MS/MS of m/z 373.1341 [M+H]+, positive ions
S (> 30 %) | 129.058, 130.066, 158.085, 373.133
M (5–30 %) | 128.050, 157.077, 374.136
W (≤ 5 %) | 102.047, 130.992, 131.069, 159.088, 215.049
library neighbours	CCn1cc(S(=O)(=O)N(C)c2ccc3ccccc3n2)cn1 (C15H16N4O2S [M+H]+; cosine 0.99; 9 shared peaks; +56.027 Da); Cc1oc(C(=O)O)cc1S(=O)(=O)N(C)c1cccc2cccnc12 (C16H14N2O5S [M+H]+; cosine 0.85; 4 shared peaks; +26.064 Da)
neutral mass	372.1256
formula	C18H20N4O3S
smiles	CN(c1ccc2ccccc2n1)S(=O)(=O)c1cnn(C2CCOCC2)c1
instrument	Bruker timsTOF Pro 2
collision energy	20/40/60 eV combined
